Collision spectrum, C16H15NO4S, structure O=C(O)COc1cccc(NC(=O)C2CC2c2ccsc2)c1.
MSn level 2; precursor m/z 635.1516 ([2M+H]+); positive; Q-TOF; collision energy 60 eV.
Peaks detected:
Ion m/z | I(rel)
:-: | :-:
151.022 | 100
123.027 | 33
122.060 | 30
135.027 | 27
163.022 | 14
220.062 | 12
168.068 | 11
254.063 | 8
134.018 | 6
144.045 | 6
Ion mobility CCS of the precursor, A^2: 236.4
